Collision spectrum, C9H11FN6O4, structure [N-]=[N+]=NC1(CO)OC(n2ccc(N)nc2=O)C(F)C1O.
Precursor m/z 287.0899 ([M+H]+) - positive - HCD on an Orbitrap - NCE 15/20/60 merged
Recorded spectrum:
w, <5%: 94.0398
m, 5-30%: 69.0445 / 95.0238
s, >30%: 112.0504
